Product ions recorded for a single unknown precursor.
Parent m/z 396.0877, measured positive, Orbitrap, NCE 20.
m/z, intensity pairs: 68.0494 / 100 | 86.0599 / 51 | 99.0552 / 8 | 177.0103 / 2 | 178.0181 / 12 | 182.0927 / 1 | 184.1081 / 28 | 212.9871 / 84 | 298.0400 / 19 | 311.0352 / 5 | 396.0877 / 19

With [M+H]+ as the ion type, we get M = 396.0877 - 1.0073 = 395.0804.
formula_candidates=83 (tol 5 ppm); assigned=C18H19Cl2N3O3; error=+0.2 ppm; rdbe=10
Explaining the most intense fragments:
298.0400 C14H14Cl2NO2+, loss of C4H6N2O
212.9871 C10H7Cl2O+, loss of C8H13N3O2
184.1081 C8H14N3O2+, loss of C10H6Cl2O
86.0599 C4H8NO+, loss of C14H12Cl2N2O2
68.0494 C4H6N+, loss of C14H14Cl2N2O3
It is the C18H19Cl2N3O3 compound drawn as o1c(CC)nnc1C1CC(O)CN1C(=O)C1CC1c1ccc(Cl)cc1Cl.
